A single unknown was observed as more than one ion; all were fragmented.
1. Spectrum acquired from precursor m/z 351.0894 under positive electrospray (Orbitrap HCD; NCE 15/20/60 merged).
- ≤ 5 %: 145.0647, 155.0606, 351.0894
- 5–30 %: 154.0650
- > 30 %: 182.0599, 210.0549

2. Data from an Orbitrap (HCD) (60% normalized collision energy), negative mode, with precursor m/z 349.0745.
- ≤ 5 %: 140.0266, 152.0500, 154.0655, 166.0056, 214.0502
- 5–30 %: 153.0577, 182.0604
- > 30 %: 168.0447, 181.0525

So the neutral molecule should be 350.0821 from 351.0894 as [M+H]+; 350.0818 from 349.0745 as [M-H]-.
Proposed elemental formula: C20H15ClN2O2. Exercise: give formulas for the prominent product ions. from the [M+H]+ precursor, 210.0549 C13H8NO2+, 182.0599 C12H8NO+, 154.0650 C11H8N+. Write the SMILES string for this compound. Cc1cc(Cl)ccc1NC(=O)CN1C(=O)c2cccc3cccc1c23.
